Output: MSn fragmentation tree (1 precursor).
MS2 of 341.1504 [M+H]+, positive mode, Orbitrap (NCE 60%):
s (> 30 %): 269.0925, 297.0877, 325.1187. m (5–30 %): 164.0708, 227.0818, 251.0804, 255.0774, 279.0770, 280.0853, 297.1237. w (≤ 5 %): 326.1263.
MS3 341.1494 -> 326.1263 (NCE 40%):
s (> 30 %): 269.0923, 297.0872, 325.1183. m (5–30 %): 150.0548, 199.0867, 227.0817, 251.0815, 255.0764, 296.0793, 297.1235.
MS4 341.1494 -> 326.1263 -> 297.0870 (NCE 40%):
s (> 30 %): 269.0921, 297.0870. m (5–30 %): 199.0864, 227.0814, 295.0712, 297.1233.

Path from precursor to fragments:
C19H21N2O4+ -(CH3)-> C18H18N2O4+ -(C2H5)-> C16H13N2O4+
formula	C19H20N2O4
smiles	CCOc1ccc(-c2[nH]ncc2-c2ccc(OC)c(OC)c2)c(O)c1
